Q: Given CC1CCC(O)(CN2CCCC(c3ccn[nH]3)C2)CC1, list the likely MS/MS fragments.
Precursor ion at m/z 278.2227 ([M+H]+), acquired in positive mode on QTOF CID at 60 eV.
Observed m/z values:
67.0545 [224] <C5H7+>
70.0654 [79] <C4H8N+>
77.0387 [85] <C6H5+>
79.0543 [150] <C6H7+>
80.0496 [168] <C5H6N+>
81.0448 [999] <C4H5N2+>
82.0651 [81] <C5H8N+>
83.0608 [80] <C4H7N2+>
91.0543 [103] <C7H7+>
93.0574 [96] <C6H7N+>
94.0647 [154] <C6H8N+>
95.0608 [182] <C5H7N2+>
107.0609 [148] <C6H7N2+>
108.0815 [114] <C7H10N+>
119.0609 [110] <C7H7N2+>
121.0764 [295] <C7H9N2+>
122.0753 [78]
135.0925 [234] <C8H11N2+>
136.1125 [136] <C9H14N+>
164.1182 [95] <C9H14N3+>
CCS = 169.5
